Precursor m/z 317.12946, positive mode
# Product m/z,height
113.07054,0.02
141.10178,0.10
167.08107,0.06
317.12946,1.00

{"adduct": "[M+H]+", "formula": "C17H17FN2O3", "fragments": "167.08107 C8H11N2O2+, 141.10178 C7H13N2O+", "smiles": "O=C1CC2(CCN(C(=O)Cc3coc4cc(F)ccc34)C2)CN1", "instrument": "Orbitrap ID-X", "collision_energy": "15% (normalized)"}
